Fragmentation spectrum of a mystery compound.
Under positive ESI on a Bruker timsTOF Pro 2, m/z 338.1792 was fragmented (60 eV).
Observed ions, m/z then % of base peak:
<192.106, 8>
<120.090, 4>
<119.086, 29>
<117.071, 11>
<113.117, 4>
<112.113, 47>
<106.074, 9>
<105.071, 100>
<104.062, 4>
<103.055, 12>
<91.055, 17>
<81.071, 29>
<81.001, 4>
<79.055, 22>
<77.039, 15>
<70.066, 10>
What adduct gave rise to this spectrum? [M+H]+. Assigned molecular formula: C18H27NO3S. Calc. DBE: 6. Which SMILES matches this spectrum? Cc1ccc(CCC(=O)N(C)C2CCCCC2S(C)(=O)=O)cc1. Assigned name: N-(2-methanesulfonylcyclohexyl)-N-methyl-3-(4-methylphenyl)propanamide.
